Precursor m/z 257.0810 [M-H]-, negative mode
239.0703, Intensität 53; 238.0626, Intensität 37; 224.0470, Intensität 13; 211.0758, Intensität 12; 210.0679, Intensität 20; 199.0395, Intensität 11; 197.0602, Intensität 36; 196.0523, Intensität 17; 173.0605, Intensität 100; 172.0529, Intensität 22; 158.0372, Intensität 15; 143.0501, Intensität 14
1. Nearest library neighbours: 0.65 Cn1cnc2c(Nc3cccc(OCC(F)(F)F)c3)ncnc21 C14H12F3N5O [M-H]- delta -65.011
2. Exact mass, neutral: 258.0892
3. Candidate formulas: C9H15N4O3P (+0.4 ppm), C7H18N2O6S (-1.1 ppm), C8H11FN6O3 (+2.4 ppm), C15H14O4 (-3.6 ppm); 14 CHNOPSFCl formulas within 5 ppm
4. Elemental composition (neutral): C15H14O4
5. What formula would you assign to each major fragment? 239.0703 C15H11O3-; 210.0679 C14H10O2-; 197.0602 C13H9O2-; 173.0605 C11H9O2-; 172.0529 C11H8O2-
6. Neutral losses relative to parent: H2O (water) to 239.0703
7. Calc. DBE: 9
8. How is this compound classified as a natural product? Polyketides > Naphthalenes
9. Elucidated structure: CC(=O)c1c(O)cc2cccc3c2c1CC(C)(O)O3
10. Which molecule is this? Beijinchrome D
11. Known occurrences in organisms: Nocardia beijingensis
12. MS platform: Orbitrap ID-X
13. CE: 60% (normalized)
